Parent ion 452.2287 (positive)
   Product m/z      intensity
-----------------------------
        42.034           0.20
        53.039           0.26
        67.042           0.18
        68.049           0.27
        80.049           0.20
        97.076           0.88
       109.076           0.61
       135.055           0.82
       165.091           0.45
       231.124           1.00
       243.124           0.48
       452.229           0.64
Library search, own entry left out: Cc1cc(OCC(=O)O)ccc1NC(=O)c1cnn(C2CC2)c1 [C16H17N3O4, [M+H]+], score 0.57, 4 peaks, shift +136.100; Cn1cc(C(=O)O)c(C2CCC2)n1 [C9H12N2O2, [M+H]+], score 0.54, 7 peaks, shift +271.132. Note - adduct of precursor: [M+H]+. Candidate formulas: C15H35ClFN5O7 (+1.2 ppm), C24H29N5O4 (-1.2 ppm), C17H31F6N5S (+2.2 ppm), C18H34ClN5O6 (+3.7 ppm), C16H36ClF2N5O3S (+4.2 ppm); 62 CHNOPSFCl formulas within 5 ppm. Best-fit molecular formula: C24H29N5O4. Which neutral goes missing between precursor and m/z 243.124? C11H15NO3. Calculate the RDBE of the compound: 13. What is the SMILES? COc1ccc(CCNC(=O)Cn2c(-n3nc(C)cc3C)nc3c(c2=O)CCC3)cc1OC. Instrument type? Orbitrap ID-X, MSn scans merged into one pseudo-MS2. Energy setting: merged NCE 20/40/45/60.
